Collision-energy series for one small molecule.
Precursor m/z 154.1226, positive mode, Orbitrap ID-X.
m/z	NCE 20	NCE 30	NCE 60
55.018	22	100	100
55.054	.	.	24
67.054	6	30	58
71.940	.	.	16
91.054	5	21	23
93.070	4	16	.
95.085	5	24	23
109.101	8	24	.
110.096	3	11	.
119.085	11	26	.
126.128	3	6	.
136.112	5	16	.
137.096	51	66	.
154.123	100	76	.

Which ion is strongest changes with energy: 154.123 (C9H16NO+) at the low end, 55.018 (C3H3O+) at the high end.
Q: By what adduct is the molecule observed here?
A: [M+H-H2O]+
Q: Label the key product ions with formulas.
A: 137.096 C9H13O+; 136.112 C9H14N+; 119.085 C9H11+; 110.096 C7H12N+; 109.101 C8H13+; 95.085 C7H11+; 93.070 C7H9+; 67.054 C5H7+
Q: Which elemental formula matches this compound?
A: C9H17NO2
Q: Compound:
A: gabapentin
Q: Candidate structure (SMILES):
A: NCC1(CC(=O)O)CCCCC1
